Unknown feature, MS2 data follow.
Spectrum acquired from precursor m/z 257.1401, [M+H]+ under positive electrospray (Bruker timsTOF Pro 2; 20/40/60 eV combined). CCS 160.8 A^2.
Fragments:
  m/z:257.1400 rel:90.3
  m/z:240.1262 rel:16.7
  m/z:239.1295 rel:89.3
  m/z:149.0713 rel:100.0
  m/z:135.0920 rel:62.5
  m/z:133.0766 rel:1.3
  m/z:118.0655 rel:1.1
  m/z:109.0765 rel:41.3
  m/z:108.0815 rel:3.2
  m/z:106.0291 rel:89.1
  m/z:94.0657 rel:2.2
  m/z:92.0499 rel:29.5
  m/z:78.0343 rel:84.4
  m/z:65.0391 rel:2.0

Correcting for [M+H]+, the parent compound comes out at 257.1401 - 1.0073 = 256.1328 Da.
How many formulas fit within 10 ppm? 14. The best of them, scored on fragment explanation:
C6H18ClFN8 +0.5 ppm, 49%
C14H16N4O +1.6 ppm, 97%
C11H17FN4O2 -2.9 ppm, 97%
C12H21N2O2P -4.8 ppm, 80%
C7H13FN10 +7.6 ppm, 44%
Parsimony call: C14H16N4O (+1.6 ppm, RDBE 9) beats C11H17FN4O2, which covers the fragments equally but needs more heteroatom kinds.
Working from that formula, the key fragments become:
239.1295 C14H15N4+, loss of water (H2O)
149.0713 C8H9N2O+, loss of C6H8N2
135.0920 C8H11N2+, loss of C6H6N2O
109.0765 C6H9N2+, loss of C8H8N2O
106.0291 C6H4NO+, loss of C8H13N3
92.0499 C6H6N+, loss of C8H11N3O
78.0343 C5H4N+, loss of C9H13N3O
Match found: C14H16N4O / Cc1ccnc(NCCNC(=O)c2cccnc2)c1
